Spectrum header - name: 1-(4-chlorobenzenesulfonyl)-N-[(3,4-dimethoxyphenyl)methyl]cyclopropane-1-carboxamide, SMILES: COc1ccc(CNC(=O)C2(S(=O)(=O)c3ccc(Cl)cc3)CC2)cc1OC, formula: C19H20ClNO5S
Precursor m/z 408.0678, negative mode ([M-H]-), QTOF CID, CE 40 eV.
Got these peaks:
111.001(26.8) | 122.037(4.9) | 133.015(2.1) | 137.061(28.2) | 148.040(5.0)
150.011(12.6) | 225.079(20.7) | 245.026(28.8) | 246.032(24.7) | 258.033(3.6)
260.049(89.0) | 276.080(100.0) | 293.106(10.2) | 293.116(2.4) | 314.061(6.4)
344.104(2.6)
CCS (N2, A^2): 193.1
